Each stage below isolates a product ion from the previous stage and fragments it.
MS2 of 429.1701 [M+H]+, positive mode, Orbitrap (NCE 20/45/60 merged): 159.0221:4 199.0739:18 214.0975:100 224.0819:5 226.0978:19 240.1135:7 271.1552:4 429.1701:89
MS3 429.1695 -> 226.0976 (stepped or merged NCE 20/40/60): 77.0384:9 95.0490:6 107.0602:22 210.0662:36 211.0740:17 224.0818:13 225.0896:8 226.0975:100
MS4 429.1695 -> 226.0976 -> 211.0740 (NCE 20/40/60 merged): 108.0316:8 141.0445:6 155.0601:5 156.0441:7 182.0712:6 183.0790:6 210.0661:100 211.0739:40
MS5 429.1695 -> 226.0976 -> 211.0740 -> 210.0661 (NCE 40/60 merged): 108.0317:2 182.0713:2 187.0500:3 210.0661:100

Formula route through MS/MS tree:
C20H25N6O3S+ -(C7H13N3O2S)-> C13H12N3O+ -(CH3)-> C12H9N3O+ -(H)-> C12H8N3O+
Formula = C20H24N6O3S
Smiles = COc1ccccc1-c1ccc(N2CC(N(C)S(=O)(=O)c3c(C)n[nH]c3C)C2)nn1
